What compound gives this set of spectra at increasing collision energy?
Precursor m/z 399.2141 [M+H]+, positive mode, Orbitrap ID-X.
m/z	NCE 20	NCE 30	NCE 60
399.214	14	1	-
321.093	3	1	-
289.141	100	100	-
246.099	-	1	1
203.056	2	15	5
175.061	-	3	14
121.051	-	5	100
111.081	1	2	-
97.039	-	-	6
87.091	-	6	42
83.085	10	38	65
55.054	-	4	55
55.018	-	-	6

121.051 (C5H5N4+) becomes the base peak at high energy, while 289.141 (C13H17N6O2+) holds that role at low energy.
Q: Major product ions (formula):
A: 289.141 C13H17N6O2+, 203.056 C9H7N4O2+, 175.061 C8H7N4O+, 121.051 C5H5N4+, 87.091 C4H11N2+, 83.085 C6H11+, 55.054 C4H7+
Q: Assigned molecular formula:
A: C20H26N6O3
Q: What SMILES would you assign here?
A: C(=O)(CCc1nc(-c2ncccn2)no1)N1CCN(C(=O)C2CCCCC2)CC1
